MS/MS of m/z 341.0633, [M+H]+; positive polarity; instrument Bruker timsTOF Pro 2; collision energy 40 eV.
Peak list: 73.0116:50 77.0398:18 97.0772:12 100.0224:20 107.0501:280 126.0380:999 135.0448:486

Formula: C14H16N2O4S2
Groups: carboxylic acid, sulfonamide, benzene ring, thiazole
Smiles: Cc1csc(C(C)NS(=O)(=O)Cc2ccc(C(=O)O)cc2)n1
Name: 4-({[1-(4-methyl-1,3-thiazol-2-yl)ethyl]sulfamoyl}methyl)benzoic acid
